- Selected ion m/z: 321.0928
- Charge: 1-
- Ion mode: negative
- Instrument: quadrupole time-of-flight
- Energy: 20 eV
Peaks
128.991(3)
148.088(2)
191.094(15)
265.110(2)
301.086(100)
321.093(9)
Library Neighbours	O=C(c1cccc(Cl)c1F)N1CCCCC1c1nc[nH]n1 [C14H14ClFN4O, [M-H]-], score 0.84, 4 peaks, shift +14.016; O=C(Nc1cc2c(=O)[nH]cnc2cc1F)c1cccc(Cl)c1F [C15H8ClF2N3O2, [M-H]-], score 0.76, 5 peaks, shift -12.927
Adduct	[M-H]-
Neutral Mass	322.0997
Formula	C15H16ClFN4O
Precursor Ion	C15H15ClFN4O-
Fragments	301.086 C15H14ClN4O-; 191.094 C9H11N4O-
Neutral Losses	FH (hydrogen fluoride) to 301.086
Rdbe	9
Smiles	Cc1nc(C2CCCCN2C(=O)c2cccc(Cl)c2F)n[nH]1
